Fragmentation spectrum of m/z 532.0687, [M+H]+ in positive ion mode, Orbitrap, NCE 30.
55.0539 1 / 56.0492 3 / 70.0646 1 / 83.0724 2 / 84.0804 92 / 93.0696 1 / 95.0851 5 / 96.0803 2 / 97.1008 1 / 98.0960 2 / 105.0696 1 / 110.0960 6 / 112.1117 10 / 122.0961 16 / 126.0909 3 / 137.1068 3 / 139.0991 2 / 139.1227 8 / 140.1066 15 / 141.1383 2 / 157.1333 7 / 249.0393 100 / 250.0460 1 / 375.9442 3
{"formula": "C21H21F3IN3O2", "smiles": "O=C(c1ccc(F)c(F)c1Nc1ccc(I)cc1F)N1CC(O)(C2CCCCN2)C1", "name": "Cobimetinib"}
